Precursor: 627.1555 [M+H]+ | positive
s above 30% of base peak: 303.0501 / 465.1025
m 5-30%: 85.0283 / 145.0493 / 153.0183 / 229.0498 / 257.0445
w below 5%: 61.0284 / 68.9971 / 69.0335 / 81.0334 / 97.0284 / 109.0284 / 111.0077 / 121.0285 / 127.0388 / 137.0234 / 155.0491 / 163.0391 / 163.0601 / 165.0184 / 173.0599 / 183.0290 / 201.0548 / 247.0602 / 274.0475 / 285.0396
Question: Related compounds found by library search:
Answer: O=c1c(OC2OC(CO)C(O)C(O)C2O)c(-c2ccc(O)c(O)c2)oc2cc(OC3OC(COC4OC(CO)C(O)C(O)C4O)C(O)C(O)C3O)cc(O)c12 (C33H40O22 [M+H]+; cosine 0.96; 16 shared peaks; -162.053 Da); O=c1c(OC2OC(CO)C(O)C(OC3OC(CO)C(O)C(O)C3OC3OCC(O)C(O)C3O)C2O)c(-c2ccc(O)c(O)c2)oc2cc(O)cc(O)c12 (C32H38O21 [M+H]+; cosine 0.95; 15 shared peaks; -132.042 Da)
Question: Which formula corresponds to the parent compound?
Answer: C27H30O17
Question: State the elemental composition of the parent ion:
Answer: C27H31O17+
Question: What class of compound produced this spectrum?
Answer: Flavonoids / Flavonoid glycosides
Question: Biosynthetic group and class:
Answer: Shikimates and Phenylpropanoids > Flavonoids
Question: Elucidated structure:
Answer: O=c1c(OC2OC(CO)C(O)C(O)C2O)c(-c2ccc(OC3OC(CO)C(O)C(O)C3O)c(O)c2)oc2cc(O)cc(O)c12
Question: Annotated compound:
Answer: Quercetin 3,4'-diglucoside
Question: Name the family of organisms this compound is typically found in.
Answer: Amaryllidaceae
Question: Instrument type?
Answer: Orbitrap ID-X, MSn scans merged into one pseudo-MS2
Question: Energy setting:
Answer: NCE 15/20/40/60 merged
